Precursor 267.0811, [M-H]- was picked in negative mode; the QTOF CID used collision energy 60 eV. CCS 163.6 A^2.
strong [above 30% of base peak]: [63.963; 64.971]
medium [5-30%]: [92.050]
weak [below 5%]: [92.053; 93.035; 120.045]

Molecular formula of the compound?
C12H16N2O3S
Output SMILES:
CC1CC1CNS(=O)(=O)c1cccc(C(N)=O)c1
